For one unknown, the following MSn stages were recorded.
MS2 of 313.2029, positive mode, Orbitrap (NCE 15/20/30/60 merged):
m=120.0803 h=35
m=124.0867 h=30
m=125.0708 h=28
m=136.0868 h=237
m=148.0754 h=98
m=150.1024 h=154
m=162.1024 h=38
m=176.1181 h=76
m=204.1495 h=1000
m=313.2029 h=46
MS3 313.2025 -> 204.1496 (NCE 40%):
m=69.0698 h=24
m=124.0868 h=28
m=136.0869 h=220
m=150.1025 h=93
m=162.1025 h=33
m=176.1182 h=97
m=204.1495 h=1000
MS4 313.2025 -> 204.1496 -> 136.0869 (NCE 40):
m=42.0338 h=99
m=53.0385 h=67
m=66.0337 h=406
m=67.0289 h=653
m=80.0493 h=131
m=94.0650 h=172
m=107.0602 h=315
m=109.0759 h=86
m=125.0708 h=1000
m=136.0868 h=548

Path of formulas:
C18H25N4O+ -(C6H7NO)-> C12H18N3+ -(C5H8)-> C7H10N3+
- PRECURSOR_TYPE: [M+H]+
- Write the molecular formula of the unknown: C18H24N4O
- Compound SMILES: Cc1cc(C)nc(N2CCC(COc3ncccc3C)CC2)n1
- Identified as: 4,6-dimethyl-2-(4-{[(3-methylpyridin-2-yl)oxy]methyl}piperidin-1-yl)pyrimidine
